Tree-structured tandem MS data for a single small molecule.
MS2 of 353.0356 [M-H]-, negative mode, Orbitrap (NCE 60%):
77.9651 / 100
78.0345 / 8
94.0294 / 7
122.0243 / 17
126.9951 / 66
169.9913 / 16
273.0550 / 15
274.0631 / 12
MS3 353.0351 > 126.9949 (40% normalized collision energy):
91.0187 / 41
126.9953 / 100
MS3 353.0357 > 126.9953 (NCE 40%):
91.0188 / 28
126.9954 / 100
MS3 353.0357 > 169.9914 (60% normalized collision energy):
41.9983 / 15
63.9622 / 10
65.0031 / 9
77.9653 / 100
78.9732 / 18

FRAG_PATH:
C15H14ClN2O4S- -(C9H10N2O3S)-> C6H4ClO-
C15H14ClN2O4S- -(C9H10N2O3S)-> C6H4ClO-
C15H14ClN2O4S- -(C9H10ClNO)-> C6H4NO3S-
formula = C15H15ClN2O4S
smiles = Cc1cccc(C)c1NC(=O)c1cc(S(N)(=O)=O)c(Cl)cc1O
name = Xipamide
